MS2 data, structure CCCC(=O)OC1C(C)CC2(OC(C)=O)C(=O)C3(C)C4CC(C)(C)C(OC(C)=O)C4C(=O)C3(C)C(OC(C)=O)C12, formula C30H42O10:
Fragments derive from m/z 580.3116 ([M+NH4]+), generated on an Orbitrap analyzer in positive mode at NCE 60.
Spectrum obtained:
M/Z I
83.0489 0.59
95.0853 0.64
123.0803 0.79
145.1012 0.62
171.1170 0.55
173.0964 0.55
191.1068 1.00
239.1797 0.64
